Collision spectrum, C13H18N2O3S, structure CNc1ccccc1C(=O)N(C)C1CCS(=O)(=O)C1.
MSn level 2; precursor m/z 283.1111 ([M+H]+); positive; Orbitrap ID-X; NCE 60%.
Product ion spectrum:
30-100% | 91.054 [C7H7+], 106.065 [C7H8N+], 134.060 [C8H8NO+]
5-30% | 79.054 [C6H7+], 95.049 [C6H7O+], 109.064, 116.049 [C8H6N+]
0-5% | 132.044 [C8H6NO+]
